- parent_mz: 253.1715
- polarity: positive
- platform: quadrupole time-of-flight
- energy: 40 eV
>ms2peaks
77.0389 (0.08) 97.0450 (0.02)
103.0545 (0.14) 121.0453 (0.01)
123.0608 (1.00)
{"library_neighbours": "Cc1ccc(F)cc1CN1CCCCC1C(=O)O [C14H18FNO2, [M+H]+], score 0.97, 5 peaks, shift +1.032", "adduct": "[M+H]+", "candidate_formulas": "C16H25Cl (-1.0 ppm), C14H21FN2O (+1.7 ppm), C12H26FO2P (-4.8 ppm), C9H24N4O2S (+8.8 ppm); 9 CHNOPSFCl formulas within 10 ppm", "formula": "C14H21FN2O", "precursor_ion": "C14H22FN2O+", "diagnostic_ions": "77.0389 = phenyl", "smiles": "Cc1ccc(F)cc1CNC(C(N)=O)C(C)(C)C"}
